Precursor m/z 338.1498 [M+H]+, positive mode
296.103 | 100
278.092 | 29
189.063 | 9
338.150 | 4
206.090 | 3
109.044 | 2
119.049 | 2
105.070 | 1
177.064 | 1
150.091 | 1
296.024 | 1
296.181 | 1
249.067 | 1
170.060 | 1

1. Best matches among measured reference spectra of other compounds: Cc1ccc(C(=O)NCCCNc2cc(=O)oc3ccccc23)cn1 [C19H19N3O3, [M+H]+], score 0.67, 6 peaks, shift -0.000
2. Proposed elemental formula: C19H19N3O3
3. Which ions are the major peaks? 296.103 C16H14N3O3+; 278.092 C16H12N3O2+
4. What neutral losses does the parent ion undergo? C3H6 (propene) to 296.103
5. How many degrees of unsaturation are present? 12
6. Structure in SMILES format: Cc1ccc2c(Nc3ccc(O)cc3)c(C(=O)OC(C)C)cnc2n1
7. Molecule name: PROPAN-2-YL 4-[(4-HYDROXYPHENYL)AMINO]-7-METHYL-1,8-NAPHTHYRIDINE-3-CARBOXYLATE
8. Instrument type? Orbitrap ID-X
9. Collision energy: 30% (normalized)
